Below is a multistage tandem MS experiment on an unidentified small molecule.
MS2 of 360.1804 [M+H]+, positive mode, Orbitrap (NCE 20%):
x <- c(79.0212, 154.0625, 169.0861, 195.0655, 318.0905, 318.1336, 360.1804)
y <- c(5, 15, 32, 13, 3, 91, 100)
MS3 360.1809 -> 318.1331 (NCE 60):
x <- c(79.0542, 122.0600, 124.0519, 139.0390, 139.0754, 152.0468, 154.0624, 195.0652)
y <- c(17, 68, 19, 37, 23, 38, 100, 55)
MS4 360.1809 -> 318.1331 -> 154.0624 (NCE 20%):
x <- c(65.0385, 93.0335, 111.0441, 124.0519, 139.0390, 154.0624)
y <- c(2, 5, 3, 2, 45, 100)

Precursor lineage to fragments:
C20H26NO5+ -(C3H6)-> C17H20NO5+ -(C9H10NO2)-> C8H10O3+
Formula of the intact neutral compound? C20H25NO5. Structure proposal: c1c(C(=O)Nc2cc(C)c(O)cc2C(C)C)cc(OC)c(OC)c1OC.
